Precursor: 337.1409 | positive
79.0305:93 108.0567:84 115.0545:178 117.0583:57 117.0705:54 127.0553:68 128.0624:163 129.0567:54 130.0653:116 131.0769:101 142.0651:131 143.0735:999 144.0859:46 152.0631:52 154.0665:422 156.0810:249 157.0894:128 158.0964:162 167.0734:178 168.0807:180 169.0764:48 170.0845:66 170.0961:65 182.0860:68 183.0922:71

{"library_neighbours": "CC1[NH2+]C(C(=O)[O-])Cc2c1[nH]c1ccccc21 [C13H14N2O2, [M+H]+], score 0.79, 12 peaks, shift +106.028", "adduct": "[M+H]+", "formula": "C17H16N6O2", "fragments": "130.0653 C9H8N+; 115.0545 C9H7+; 79.0305 C4H3N2+", "name": "5-methyl-1-[2-(pyrazin-2-yl)-1,2,3,4-tetrahydroisoquinolin-5-yl]-1H-1,2,3-triazole-4-carboxylic acid", "smiles": "Cc1c(C(=O)O)nnn1-c1cccc2c1CCN(c1cnccn1)C2", "instrument": "Bruker timsTOF Pro 2", "collision_energy": "60 eV", "ccs": "188.4"}
